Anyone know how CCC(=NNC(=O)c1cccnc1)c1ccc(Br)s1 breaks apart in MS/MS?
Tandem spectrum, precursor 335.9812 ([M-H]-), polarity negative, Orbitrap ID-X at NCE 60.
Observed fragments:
dominant: 78.918 [Br-]; 150.025 [C7H6N2S-]
intermediate: 41.998 [CNO-]; 81.975; 135.001; 146.006; 174.001; 214.020 [C11H6N2OS-]; 229.043 [C12H9N2OS-]
